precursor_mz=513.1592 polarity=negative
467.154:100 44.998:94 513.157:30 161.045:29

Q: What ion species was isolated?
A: [M+HCOO]-
Q: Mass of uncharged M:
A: 468.1632
Q: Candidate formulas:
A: C24H22F2N4O4 (+0.2 ppm), C20H29N4O5PS (+2.9 ppm), C27H21F5N2 (-3.2 ppm), C20H30F2O8S (-4.2 ppm), C22H28O11 (-4.6 ppm); 159 CHNOPSFCl formulas within 5 ppm
Q: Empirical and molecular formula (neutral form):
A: C22H28O11
Q: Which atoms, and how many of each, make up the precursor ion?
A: C23H29O13-
Q: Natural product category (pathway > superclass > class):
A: Polyketides; Chromanes
Q: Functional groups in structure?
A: alcohol, methoxy, glycoside, benzene ring
Q: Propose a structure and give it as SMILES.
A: COc1c2c(cc3oc(COC4OC(CO)C(O)C(O)C4O)cc(=O)c13)OC(C(C)(C)O)C2
Q: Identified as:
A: Prim-O-glucosylcimifugin
Q: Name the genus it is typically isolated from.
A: Saposhnikovia
Q: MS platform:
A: Orbitrap ID-X
Q: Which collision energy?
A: stepped or merged NCE 20/30/60
